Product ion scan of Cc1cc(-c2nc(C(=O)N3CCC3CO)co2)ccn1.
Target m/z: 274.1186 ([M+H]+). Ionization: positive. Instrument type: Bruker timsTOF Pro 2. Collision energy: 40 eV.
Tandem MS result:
92.0495 (4, C6H6N+), 93.0582 (81, C6H7N+), 119.0610 (46, C7H7N2+), 121.0527 (17), 131.0615 (7, C8H7N2+), 132.0694 (4, C8H8N2+), 133.0772 (8, C8H9N2+), 147.0557 (100, C8H7N2O+), 149.0715 (23, C8H9N2O+), 160.0639 (26, C9H8N2O+), 160.0881 (8, C9H10N3+), 163.0493 (2, C8H7N2O2+), 172.0878 (9, C10H10N3+), 186.0677 (2, C10H8N3O+), 201.0558 (16), 202.0659 (2), 204.0782 (9, C10H10N3O2+), 216.0780 (42, C11H10N3O2+), 246.0884 (7, C12H12N3O3+), 274.1219 (5, C14H16N3O3+)
Ion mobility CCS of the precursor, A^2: 169.5
